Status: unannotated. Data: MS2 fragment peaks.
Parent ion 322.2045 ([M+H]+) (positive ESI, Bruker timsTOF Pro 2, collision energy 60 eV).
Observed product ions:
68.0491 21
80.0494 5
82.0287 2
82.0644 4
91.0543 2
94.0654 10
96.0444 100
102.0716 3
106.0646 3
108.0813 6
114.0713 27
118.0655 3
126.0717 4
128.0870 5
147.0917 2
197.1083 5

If [M+H]+ is correct, the neutral compound is 322.2045 - 1.0073 = 321.1972 Da.
Within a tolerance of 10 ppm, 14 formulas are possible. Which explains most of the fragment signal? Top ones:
C13H25F2N5O2 -1.3 ppm, 93%
C16H24FN5O +2.3 ppm, 98%
C14H29FN3O2P -2.9 ppm, 93%
Fragment-based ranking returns C16H24FN5O; error = +2.3 ppm, RDBE = 7.
Breaking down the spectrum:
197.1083 C10H14FN2O+, loss of C6H11N3
114.0713 C6H9FN+, loss of C10H16N4O
108.0813 C7H10N+, loss of C9H15FN4O
96.0444 C5H6NO+, loss of C11H19FN4
94.0654 C6H8N+, loss of C10H17FN4O
80.0494 C5H6N+, loss of C11H19FN4O
68.0491 C4H6N+, loss of C12H19FN4O
Fragments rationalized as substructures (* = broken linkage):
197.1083 *CC1CC(F)CN1Cc1cc(C)no1
114.0713 *CC1CC(F)CN1C*
96.0444 *Cc1cc(C)no1
68.0491 *CCN(C)C*
Output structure Cc1cc(CN2CC(F)CC2CN(C)CCn2ccnc2)on1, formula C16H24FN5O.
